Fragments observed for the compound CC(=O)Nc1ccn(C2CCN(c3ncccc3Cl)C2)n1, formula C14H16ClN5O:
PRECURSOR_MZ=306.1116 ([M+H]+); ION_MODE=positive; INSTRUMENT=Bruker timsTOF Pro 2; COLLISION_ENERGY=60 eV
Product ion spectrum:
       mz   rel_int
===================
   76.018        17
  111.996       100
  118.057         9
  130.053        11
  141.022        12
  145.077        10
  153.022        23
  165.022        18
  166.030        31
  181.053         9
